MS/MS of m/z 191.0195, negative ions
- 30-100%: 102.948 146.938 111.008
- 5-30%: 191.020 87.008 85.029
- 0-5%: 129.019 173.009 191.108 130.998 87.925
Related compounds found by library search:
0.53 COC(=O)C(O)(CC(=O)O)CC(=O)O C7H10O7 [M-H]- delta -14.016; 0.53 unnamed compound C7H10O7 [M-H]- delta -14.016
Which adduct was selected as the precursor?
[M-H]-
Formula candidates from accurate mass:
C7H7ClF2N2 (+1.0 ppm), C6H8O7 (-1.2 ppm), C5H3F3N4O (+4.6 ppm)
What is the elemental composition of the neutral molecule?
C6H8O7
Proposed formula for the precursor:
C6H7O7-
Instrument:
Orbitrap ID-X
Collision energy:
NCE 30
